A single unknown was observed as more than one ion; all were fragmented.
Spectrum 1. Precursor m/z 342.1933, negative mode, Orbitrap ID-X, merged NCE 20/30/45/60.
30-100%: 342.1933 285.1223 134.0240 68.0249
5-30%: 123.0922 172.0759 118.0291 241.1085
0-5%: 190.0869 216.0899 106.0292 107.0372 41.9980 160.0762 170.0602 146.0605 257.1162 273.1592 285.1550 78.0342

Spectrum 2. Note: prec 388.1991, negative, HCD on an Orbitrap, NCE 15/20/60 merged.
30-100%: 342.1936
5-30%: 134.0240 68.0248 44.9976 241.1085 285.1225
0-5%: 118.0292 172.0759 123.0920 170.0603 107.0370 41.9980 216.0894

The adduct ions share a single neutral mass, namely 343.2006 from 342.1933 as [M-H]-; 343.2009 from 388.1991 as [M+HCOO]-.
1. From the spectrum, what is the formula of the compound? C18H25N5O2
2. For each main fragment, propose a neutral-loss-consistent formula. from the [M+HCOO]- precursor, 342.1936 C18H24N5O2-; 241.1085 C13H13N4O-; 118.0292 C7H4NO-; 68.0248 C2H2N3-
3. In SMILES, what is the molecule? CCCCOc1ccc(NC(=O)N2CCC(n3ccnn3)CC2)cc1
